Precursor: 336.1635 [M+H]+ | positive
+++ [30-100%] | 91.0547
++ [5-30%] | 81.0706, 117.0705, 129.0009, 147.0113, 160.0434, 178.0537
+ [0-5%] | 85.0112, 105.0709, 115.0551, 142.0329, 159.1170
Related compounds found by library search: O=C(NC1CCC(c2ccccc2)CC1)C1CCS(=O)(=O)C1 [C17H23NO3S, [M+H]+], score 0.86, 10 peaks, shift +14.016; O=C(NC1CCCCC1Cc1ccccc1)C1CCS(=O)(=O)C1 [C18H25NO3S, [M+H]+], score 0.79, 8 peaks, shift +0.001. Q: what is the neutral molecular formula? C18H25NO3S. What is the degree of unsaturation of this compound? 7. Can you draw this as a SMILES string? CN(C(=O)C1CCS(=O)(=O)C1)C1CCC(c2ccccc2)CC1. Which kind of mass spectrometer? Bruker timsTOF Pro 2. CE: 40 eV. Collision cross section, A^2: 184.7.
